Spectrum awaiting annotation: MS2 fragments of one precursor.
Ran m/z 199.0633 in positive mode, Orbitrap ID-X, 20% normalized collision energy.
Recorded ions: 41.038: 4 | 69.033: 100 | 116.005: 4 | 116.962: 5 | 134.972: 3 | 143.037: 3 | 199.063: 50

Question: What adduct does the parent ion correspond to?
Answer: [M+H-H2O]+
Question: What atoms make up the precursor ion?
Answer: C9H12ClN2O+
Question: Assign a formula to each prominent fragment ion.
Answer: 143.037 C6H8ClN2+, 69.033 C4H5O+, 41.038 C3H5+
Question: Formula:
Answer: C9H13ClN2O2
Question: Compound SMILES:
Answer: Cc1nn(CC(C)C(=O)O)c(C)c1Cl
